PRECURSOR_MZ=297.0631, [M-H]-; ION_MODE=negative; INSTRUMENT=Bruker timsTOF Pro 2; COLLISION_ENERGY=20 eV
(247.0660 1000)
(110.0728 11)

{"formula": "C12H12F2N4OS", "groups": "amide; thioether; pyridine; imidazole", "smiles": "C(CNC(=O)c1cccnc1SC(F)F)c1ncc[nH]1"}
